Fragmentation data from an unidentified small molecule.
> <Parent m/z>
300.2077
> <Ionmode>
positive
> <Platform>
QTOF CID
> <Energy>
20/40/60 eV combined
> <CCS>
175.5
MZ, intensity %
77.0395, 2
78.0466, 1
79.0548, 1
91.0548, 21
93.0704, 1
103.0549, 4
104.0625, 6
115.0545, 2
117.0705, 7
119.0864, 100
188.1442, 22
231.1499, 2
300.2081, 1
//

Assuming [M+H]+, what neutral mass results? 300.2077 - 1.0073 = 299.2004 Da.
Formula: C18H25N3O, +2.2 ppm, RDBE 8 (one of 11 candidates at 10 ppm).
The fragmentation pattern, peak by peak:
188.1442 C13H18N+, loss of C5H8N2O
119.0864 C9H11+, loss of C9H15N3O
117.0705 C9H9+, loss of C9H17N3O
104.0625 C8H8+, loss of C10H18N3O
91.0548 C7H7+, loss of C11H19N3O; benzyl/tropylium
Spectrum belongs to N-[(4-ethylphenyl)methyl]-N-{[5-(propan-2-yl)-1,3,4-oxadiazol-2-yl]methyl}cyclopropanamine (C18H25N3O); structure given as CCc1ccc(CN(Cc2nnc(C(C)C)o2)C2CC2)cc1.
